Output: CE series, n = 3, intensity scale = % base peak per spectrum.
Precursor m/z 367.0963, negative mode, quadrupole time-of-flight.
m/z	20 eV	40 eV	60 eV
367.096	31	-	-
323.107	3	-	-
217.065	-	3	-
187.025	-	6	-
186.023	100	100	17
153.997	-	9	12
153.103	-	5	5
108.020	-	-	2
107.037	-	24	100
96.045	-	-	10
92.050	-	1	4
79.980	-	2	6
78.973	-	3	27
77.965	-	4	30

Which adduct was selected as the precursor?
[M-H]-
What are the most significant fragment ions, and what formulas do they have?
186.023 C7H8NO3S-, 153.997 C6H4NO2S-, 78.973 HNO2S-, 77.965 NO2S-
Empirical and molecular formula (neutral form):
C16H20N2O6S
Top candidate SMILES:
CCC(NS(=O)(=O)c1ccc(C(=O)O)cc1OC)c1c(C)noc1C
